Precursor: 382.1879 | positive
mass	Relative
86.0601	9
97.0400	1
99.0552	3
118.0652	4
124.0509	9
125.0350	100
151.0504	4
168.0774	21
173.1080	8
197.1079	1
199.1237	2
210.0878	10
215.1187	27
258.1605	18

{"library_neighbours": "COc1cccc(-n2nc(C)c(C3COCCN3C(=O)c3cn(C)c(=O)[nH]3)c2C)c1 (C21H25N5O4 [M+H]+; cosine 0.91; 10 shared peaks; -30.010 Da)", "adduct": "[M+H]+", "candidate_formulas": "C20H23N5O3 (+1.4 ppm), C16H28FNO8 (+1.9 ppm), C14H25F2N5O5 (-4.6 ppm), C15H32ClN5S2 (+4.9 ppm), C10H24ClF4N9 (+7.1 ppm); 60 CHNOPSFCl formulas within 10 ppm", "formula": "C20H23N5O3", "smiles": "Cc1n[nH]c(C(=O)N2CCOCC2c2c(C)nn(-c3ccccc3)c2C)c1O", "name": "5-[3-(3,5-dimethyl-1-phenyl-1H-pyrazol-4-yl)morpholine-4-carbonyl]-3-methyl-1H-pyrazol-4-ol", "instrument": "Bruker timsTOF Pro 2", "collision_energy": "40 eV", "ccs": "195.3"}
